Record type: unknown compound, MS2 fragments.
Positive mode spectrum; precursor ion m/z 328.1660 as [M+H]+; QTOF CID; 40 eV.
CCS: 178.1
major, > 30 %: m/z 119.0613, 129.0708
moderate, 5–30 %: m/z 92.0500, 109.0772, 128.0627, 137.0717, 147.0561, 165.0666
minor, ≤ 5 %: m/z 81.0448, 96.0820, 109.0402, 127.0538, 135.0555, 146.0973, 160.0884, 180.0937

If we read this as [M+H]+, the neutral should be 328.1660 - 1.0073 = 327.1587 Da.
Taking C18H21N3O3 from the 36 candidates at 10 ppm (+1.3 ppm error, RDBE 10).
Annotated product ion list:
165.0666 C8H9N2O2+, loss of C10H13NO
147.0561 C8H7N2O+, loss of C10H15NO2
137.0717 C7H9N2O+, loss of C11H13NO2
129.0708 C10H9+, loss of C8H13N3O3
128.0627 C10H8+, loss of C8H14N3O3
119.0613 C7H7N2+, loss of C11H15NO3
92.0500 C6H6N+, loss of C12H16N2O3
Fragmentation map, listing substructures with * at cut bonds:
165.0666 *C(=O)c1c[nH]nc1C1CCOC1
137.0717 *c1c[nH]nc1C1CCOC1
129.0708 *CC1(*)Cc2ccccc2C1
128.0627 *CC1(*)Cc2ccccc2C1
Record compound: N-[(2-hydroxy-2,3-dihydro-1H-inden-2-yl)methyl]-3-(oxolan-3-yl)-1H-pyrazole-4-carboxamide [C18H21N3O3] O=C(NCC1(O)Cc2ccccc2C1)c1c[nH]nc1C1CCOC1
